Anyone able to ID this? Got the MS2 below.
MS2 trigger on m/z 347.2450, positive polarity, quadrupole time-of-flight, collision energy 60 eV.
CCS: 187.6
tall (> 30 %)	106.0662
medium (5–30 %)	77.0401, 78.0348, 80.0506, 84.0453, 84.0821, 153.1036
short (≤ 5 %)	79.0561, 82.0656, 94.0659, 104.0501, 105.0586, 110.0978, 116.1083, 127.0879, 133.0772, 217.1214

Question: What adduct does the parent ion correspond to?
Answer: [M+H]+
Question: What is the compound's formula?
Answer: C19H30N4O2
Question: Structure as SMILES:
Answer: CC1CN(C(=O)NC2CCN(C(C)c3ccncc3)CC2)C(C)CO1
